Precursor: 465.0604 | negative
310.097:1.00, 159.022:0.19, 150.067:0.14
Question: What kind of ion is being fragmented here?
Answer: [M+Cl]-
Question: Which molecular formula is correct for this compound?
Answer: C15H22N6O3S3
Question: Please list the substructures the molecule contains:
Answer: amide, sulfonamide, thioether, piperidine, imidazole
Question: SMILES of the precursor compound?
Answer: CCSc1nnc(NC(=O)C2CCN(S(=O)(=O)c3cn(CC)cn3)CC2)s1
Question: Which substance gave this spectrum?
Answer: 1-[(1-ETHYL-1H-IMIDAZOL-4-YL)SULFONYL]-N-[5-(ETHYLSULFANYL)-1,3,4-THIADIAZOL-2-YL]PIPERIDINE-4-CARBOXAMIDE
Question: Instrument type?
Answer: Orbitrap ID-X
Question: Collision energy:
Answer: NCE 60
